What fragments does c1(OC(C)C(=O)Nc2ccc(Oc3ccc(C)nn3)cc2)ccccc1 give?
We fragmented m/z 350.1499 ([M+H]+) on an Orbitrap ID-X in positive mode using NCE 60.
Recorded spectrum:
         m/z  rel. int. %   Annotation
--------------------------------------
     256.108          100  C14H14N3O2+
     119.072           65       C8H9N+
     228.113           33   C13H14N3O+
     121.064           33       C8H9O+
     201.089           32   C11H11N3O+
     118.065           30       C8H8N+
     147.067           29      C9H9NO+
     187.086           27   C11H11N2O+
     146.060           26      C9H8NO+
      95.060           26      C5H7N2+
     111.055           25     C5H7N2O+
      96.044           23
